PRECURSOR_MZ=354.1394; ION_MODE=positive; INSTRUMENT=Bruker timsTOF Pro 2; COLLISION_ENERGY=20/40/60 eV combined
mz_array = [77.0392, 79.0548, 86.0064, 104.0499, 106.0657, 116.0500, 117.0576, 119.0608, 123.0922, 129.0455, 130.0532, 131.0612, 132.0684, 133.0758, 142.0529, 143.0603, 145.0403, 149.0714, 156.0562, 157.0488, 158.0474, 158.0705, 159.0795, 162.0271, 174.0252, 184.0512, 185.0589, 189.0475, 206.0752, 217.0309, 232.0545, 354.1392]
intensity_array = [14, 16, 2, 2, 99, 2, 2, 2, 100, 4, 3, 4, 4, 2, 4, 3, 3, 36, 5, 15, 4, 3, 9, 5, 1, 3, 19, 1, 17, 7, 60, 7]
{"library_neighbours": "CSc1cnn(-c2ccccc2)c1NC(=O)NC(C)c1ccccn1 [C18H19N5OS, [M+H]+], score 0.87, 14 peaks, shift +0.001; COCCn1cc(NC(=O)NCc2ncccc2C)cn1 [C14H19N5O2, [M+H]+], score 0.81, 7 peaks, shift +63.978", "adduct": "[M+H]+", "candidate_formulas": "C19H25Cl2NO (+2.3 ppm), C18H19N5OS (+3.1 ppm), C13H25FN3O3PS (-4.8 ppm), C18H16FN5O2 (+9.4 ppm); 69 CHNOPSFCl formulas within 10 ppm", "formula": "C18H19N5OS", "fragments": "232.0545 C11H10N3OS+, 206.0752 C10H12N3S+, 185.0589 C10H7N3O+, 149.0714 C8H9N2O+, 123.0922 C7H11N2+, 106.0657 C7H8N+, 79.0548 C6H7+, 77.0392 C6H5+", "diagnostic_ions": "77.0392 = phenyl", "groups": "urea, thioether, benzene ring, pyridine, pyrazole", "smiles": "CSc1cnn(-c2ccccc2)c1NC(=O)NCc1cccc(C)n1"}
